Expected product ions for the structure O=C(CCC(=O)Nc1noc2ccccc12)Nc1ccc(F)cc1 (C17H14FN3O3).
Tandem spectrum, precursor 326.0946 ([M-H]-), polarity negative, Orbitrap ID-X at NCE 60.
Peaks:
strong (>30%): 133.0401 [C7H5N2O-] 164.0510
medium (5-30%): 110.0406 [C6H5FN-] 136.0199 [C7H3FNO-] 162.0353 192.0462 [C10H7FNO2-]
weak (<5%): 41.9981 [CNO-]
